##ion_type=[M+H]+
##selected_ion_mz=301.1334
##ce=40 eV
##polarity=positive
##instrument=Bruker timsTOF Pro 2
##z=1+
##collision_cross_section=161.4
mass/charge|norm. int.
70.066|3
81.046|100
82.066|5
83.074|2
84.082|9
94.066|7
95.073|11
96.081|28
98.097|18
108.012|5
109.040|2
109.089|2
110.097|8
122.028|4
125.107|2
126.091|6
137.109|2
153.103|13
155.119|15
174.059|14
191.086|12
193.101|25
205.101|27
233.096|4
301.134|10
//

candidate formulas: C20H16N2O (-0.5 ppm), C12H20N4O3S (+1.7 ppm), C17H17FN2O2 (-4.3 ppm), C8H19F2N6O2P (-4.6 ppm), C19H21ClO (-6.6 ppm); 37 CHNOPSFCl formulas within 10 ppm
formula: C12H20N4O3S
precursor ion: C12H21N4O3S+
fragments: 205.101 C8H17N2O2S+, 193.101 C7H17N2O2S+, 174.059 C7H12NO2S+, 155.119 C8H15N2O+, 153.103 C8H13N2O+, 98.097 C6H12N+, 96.081 C6H10N+, 81.046 C4H5N2+
groups: amide, sulfonamide, piperidine, pyrazole
smiles: CS(=O)(=O)NCC1CCCN(C(=O)Cn2cccn2)C1
